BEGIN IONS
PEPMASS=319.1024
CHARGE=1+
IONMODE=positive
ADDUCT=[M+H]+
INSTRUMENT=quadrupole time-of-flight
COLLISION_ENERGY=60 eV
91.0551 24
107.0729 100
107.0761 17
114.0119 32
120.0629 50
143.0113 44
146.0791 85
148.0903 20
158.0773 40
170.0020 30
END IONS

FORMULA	C14H17ClF2N2O2
SMILES	O=C(Nc1cccc(Cl)c1O)C1CCN(CC(F)F)CC1
